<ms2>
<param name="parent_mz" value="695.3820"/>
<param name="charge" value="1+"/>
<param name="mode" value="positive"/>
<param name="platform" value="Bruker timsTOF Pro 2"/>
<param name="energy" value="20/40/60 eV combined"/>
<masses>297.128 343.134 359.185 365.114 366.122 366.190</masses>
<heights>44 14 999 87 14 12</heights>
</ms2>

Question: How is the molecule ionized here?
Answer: [2M+Na]+
Question: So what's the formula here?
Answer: C17H25FN4O2
